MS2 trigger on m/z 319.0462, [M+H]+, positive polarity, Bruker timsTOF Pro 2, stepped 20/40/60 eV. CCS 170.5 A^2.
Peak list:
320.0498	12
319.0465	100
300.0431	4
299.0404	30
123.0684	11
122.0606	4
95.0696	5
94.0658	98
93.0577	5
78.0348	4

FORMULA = C13H10ClF3N2O2
RDBE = 8
NAME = 3-chloro-1-[(1-methyl-2-oxo-1,2-dihydropyridin-4-yl)methyl]-5-(trifluoromethyl)-1,2-dihydropyridin-2-one
SMILES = Cn1ccc(Cn2cc(C(F)(F)F)cc(Cl)c2=O)cc1=O
